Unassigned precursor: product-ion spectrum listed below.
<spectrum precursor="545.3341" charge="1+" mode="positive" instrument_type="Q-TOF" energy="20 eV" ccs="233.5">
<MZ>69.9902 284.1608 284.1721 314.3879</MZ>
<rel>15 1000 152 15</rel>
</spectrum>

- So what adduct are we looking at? [2M+Na]+
- So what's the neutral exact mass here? 261.1729
- State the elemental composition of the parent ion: C32H46N2NaO4+
- Fragmentation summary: 284.1608 C16H23NNaO2+
- Composition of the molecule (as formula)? C16H23NO2
- Total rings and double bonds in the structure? 6
- Resolved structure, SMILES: Cc1ccccc1C1(C(=O)NC(C)C)CCOCC1
